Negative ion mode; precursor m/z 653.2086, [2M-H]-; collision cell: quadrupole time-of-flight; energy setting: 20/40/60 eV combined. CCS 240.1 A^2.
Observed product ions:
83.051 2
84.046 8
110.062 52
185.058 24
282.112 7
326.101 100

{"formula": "C16H16F3NO3", "fragments": "326.101 C16H15F3NO3-, 185.058 C10H8F3-, 84.046 C4H6NO-", "groups": "carboxylic acid, amide, benzene ring, pyrrolidine, trifluoromethyl", "smiles": "O=C(O)C1(C(=O)N2CCC(c3cccc(C(F)(F)F)c3)C2)CC1"}
